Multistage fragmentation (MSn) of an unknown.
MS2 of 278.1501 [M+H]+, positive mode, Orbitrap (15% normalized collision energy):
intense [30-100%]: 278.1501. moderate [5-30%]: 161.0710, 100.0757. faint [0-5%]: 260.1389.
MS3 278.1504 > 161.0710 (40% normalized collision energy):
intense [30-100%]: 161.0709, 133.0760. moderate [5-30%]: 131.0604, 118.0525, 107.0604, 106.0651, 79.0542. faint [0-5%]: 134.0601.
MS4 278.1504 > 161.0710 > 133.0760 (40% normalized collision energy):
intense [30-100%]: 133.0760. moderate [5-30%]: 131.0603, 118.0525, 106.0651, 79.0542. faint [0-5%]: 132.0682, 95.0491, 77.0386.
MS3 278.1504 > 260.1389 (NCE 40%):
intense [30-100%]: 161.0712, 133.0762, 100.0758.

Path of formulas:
C14H20N3O3+ -(C5H11NO2)-> C9H9N2O+ -(CO)-> C8H9N2+
C14H20N3O3+ -(H2O)-> C14H18N3O2+
FORMULA	C14H19N3O3
SMILES	O=C(O)CCCCNC(=O)C1CCc2ncncc2C1
